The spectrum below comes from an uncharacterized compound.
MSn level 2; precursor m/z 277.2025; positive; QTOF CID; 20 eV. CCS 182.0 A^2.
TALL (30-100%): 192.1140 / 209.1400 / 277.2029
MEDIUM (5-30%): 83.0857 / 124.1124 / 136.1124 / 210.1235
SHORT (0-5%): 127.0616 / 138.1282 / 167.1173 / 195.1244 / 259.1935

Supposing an [M+H-CH3OH]+ ion, M works out to 277.2025 + 31.0189 = 308.2214 Da.
Accurate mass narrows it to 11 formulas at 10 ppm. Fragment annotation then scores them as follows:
C16H28N4O2 +0.7 ppm, 92%
C13H29FN4O3 -3.0 ppm, 7%
C9H25FN10O +5.7 ppm, 9%
C16H28N4O2 explains the most fragment signal, so it is taken as the formula (+0.7 ppm, 5 rings plus double bonds).
Diagnostic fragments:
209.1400 C10H17N4O+, loss of C5H8
195.1244 C9H15N4O+, loss of C6H10
192.1140 C10H14N3O+, loss of C5H11N
83.0857 C6H11+, loss of C9H14N4O
Fragment-to-structure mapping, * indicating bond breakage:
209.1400 *NC(=O)c1nnn(CC2CCCC2)c1C
195.1244 *n1nnc(C(=O)NCC(*)(C)CC)c1C
192.1140 *C(=O)c1nnn(CC2CCCC2)c1C
83.0857 *CC1CCCC1
The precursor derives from 1-(cyclopentylmethyl)-N-(2-methoxy-2-methylbutyl)-5-methyl-1H-1,2,3-triazole-4-carboxamide (C16H28N4O2), SMILES CCC(C)(CNC(=O)c1nnn(CC2CCCC2)c1C)OC.
